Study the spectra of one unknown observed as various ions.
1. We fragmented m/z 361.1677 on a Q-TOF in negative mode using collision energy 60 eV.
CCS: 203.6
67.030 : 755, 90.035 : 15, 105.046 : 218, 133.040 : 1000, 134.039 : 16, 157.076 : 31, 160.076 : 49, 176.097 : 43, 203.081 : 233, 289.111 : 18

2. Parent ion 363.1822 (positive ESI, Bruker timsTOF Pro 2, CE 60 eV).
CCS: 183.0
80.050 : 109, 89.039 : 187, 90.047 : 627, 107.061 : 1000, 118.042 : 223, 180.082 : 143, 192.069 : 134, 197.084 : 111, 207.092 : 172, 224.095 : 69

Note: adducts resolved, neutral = 362.1750 from 361.1677 as [M-H]-; 362.1749 from 363.1822 as [M+H]+.
Best-fit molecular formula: C21H22N4O2. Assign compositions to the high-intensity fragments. from the [M-H]- precursor, 203.081 C11H11N2O2-; 160.076 C10H10NO-; 133.040 C7H5N2O-; 105.046 C6H5N2-; 67.030 C3H3N2-. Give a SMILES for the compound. CC(C)C(=O)Nc1ccc(NC(=O)c2ccc(Cn3cccn3)cc2)cc1.
